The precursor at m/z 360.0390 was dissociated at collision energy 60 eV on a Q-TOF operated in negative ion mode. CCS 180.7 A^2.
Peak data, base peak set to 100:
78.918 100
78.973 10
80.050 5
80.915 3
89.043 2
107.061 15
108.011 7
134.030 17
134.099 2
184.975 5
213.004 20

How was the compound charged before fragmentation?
[M-H]-
Provide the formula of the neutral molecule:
C13H20BrN3O2S
Functional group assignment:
aniline nitrogen; sulfonamide; pyridine; piperidine; aryl bromide
Identify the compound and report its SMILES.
CCS(=O)(=O)NC1CCN(c2ccc(Br)c(C)n2)CC1
